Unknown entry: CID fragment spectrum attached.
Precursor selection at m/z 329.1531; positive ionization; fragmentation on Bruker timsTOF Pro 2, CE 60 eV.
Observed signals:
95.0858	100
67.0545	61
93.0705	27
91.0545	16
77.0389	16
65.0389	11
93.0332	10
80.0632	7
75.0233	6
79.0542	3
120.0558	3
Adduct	[M+H]+
Neutral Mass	328.1457
Precursor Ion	C15H25N2O4S+
Fragments	95.0858 C7H11+, 93.0705 C7H9+, 67.0545 C5H7+
Diagnostic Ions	77.0389 = phenyl
Formula	C15H24N2O4S
Rdbe	5
Groups	alcohol; secondary amine; sulfonamide; benzene ring
Smiles	NS(=O)(=O)c1ccc(OCCNC2(CCO)CCCC2)cc1
